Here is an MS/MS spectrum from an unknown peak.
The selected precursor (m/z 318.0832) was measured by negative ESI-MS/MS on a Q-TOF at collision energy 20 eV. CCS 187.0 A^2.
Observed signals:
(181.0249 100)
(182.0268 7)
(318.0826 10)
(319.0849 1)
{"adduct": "[M-H]-", "formula": "C14H14FN5OS", "smiles": "Cc1cc2sc(NC(=O)NCc3ccnn3C)nc2cc1F"}
